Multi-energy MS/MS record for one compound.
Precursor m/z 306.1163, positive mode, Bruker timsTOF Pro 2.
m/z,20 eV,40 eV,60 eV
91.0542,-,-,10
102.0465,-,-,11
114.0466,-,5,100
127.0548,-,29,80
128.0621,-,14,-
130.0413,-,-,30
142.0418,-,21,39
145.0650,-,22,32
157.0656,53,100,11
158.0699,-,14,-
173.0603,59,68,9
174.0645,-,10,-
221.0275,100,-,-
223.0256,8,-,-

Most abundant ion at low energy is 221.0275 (C11H9O3S+); at high energy it is 114.0466 (C9H6+).
Question: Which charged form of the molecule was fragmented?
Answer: [M+H]+
Question: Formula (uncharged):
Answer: C16H19NO3S
Question: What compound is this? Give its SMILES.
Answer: COc1ccc(S(=O)(=O)NC2CCCC2)c2ccccc12
Question: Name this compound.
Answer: N-cyclopentyl-4-methoxynaphthalene-1-sulfonamide
